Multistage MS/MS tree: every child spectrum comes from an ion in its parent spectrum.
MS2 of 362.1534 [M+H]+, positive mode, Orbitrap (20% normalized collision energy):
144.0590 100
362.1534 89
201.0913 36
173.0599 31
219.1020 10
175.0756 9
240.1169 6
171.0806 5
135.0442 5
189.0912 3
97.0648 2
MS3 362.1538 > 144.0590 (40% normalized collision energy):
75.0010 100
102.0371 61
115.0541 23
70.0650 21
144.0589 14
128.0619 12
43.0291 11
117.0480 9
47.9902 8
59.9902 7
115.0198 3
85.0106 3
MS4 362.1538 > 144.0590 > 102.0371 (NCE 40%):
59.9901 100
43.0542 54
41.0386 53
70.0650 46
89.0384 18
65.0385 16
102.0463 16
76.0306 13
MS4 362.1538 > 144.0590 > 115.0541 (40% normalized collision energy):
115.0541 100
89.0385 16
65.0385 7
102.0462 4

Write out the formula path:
C18H24N3O3S+ -(C13H14O3)-> C5H10N3S+ -(CH2N2)-> C4H8NS+
Question: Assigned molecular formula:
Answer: C18H23N3O3S
Question: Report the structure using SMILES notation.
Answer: CCCc1nsc(NCC2(c3ccc4c(c3)OCO4)CCOCC2)n1
